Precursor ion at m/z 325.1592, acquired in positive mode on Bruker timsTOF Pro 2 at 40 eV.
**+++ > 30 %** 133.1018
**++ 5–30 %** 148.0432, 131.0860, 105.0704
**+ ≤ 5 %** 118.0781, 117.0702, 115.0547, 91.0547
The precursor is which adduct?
[M+H]+
Formula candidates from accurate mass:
C11H19F3N6O2 (-0.7 ppm), C16H24N2O3S (+3.6 ppm), C13H28N2O3S2 (-6.8 ppm); 39 CHNOPSFCl formulas within 10 ppm
Formula:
C16H24N2O3S
What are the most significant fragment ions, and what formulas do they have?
133.1018 C10H13+, 131.0860 C10H11+, 105.0704 C8H9+
Diagnostic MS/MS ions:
91.0547 = benzyl/tropylium
Notes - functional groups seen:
amide, sulfone, tertiary amine, benzene ring
Proposed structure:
Cc1ccc(C(C)NC(=O)CN2CCS(=O)(=O)CC2)cc1C
